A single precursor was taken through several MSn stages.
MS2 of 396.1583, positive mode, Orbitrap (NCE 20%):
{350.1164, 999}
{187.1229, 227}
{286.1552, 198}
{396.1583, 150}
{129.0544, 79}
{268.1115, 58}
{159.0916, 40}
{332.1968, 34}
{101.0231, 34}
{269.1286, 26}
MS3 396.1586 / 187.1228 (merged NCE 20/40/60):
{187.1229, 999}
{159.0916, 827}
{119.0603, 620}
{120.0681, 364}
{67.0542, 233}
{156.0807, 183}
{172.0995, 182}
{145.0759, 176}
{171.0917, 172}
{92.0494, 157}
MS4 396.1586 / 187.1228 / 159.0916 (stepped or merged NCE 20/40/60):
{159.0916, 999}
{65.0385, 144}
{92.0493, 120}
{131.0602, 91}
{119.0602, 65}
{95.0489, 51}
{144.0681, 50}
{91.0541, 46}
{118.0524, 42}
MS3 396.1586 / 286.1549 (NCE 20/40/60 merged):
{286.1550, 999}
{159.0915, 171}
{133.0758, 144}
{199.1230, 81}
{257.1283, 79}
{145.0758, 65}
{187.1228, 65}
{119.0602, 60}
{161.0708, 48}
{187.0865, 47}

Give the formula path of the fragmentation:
C18H26N3O5S+, minus C6H11NO5S gives C12H15N2+, minus C2H4 gives C10H11N2+
C18H26N3O5S+, minus C2H6O3S gives C16H20N3O2+
1. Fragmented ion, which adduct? [M+H]+
2. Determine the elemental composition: C18H25N3O5S
3. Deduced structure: CCOC(=O)CCC(=O)N1CCC(N2c3ccccc3N(C)S2(=O)=O)CC1
